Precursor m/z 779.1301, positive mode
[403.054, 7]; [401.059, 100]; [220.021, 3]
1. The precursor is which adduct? [2M+Na]+
2. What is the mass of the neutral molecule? 378.0695
3. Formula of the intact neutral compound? C17H13ClF2N4O2
4. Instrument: Bruker timsTOF Pro 2
5. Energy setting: 40 eV
6. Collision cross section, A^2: 256.6
